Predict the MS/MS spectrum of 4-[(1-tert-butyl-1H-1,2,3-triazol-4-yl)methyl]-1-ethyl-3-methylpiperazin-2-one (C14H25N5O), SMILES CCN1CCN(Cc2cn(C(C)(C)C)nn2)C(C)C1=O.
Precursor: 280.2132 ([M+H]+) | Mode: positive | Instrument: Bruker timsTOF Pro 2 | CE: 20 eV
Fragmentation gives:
mz,intensity,formula
224.1513,999,C10H18N5O+
196.1563,582,C9H18N5+
252.2193,503,C13H26N5+
280.2143,473,C14H26N5O+
143.1187,215,C7H15N2O+
110.0974,202,C7H12N+
155.1189,94,C8H15N2O+
179.1192,76,
181.1455,64,C9H17N4+
125.0828,63,C5H9N4+
125.1081,53,C7H13N2+
123.0926,44,C7H11N2+
Collision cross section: 172.0
